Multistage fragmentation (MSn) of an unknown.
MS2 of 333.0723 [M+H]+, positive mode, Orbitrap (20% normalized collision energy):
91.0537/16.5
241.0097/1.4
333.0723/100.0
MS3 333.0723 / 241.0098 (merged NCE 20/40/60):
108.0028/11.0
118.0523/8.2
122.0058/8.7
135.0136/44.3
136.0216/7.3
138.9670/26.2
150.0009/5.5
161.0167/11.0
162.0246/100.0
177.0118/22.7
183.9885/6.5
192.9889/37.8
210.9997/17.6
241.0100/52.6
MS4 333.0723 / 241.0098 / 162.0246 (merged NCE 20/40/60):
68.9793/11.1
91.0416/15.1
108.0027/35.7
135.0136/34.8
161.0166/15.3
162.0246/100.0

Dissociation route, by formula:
C16H17N2O2S2+, minus C7H8 gives C9H9N2O2S2+, minus CH3O2S gives C8H6N2S+
- Formula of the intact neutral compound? C16H16N2O2S2
- Canonical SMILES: CN(Cc1ccccc1)c1nc2c(S(C)(=O)=O)cccc2s1
